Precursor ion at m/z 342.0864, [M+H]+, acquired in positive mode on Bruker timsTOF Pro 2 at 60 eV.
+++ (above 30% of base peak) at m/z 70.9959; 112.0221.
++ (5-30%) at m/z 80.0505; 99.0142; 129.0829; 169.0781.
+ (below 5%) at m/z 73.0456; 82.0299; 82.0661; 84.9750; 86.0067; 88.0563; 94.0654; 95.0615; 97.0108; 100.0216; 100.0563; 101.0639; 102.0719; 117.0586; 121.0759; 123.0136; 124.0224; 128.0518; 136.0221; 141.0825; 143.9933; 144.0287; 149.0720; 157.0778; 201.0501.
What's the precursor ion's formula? C13H17FN5OS2+. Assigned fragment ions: 129.0829 C6H10FN2+, 112.0221 C5H6NS+, 102.0719 C5H9FN+, 100.0563 C5H7FN+, 99.0142 C4H5NS+, 82.0661 C5H8N+. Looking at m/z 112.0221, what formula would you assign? C5H6NS+. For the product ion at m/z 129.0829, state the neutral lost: C7H7N3OS2. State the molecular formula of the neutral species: C13H16FN5OS2. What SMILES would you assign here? Cc1nc(CN2CC(F)CC2CNC(=O)c2cnns2)cs1.
